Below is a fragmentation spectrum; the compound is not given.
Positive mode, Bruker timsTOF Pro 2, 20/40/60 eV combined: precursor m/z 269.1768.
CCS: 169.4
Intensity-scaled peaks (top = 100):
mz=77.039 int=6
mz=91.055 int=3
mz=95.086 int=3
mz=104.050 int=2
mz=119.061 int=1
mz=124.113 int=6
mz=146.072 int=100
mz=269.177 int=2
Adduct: [M+H]+
Formula: C16H20N4
Groups: secondary amine, benzene ring
Smiles: c1ccc(-n2cnnc2CNCC2CC3CC3C2)cc1
Name: ({bicyclo[3.1.0]hexan-3-yl}methyl)[(4-phenyl-4H-1,2,4-triazol-3-yl)methyl]amine
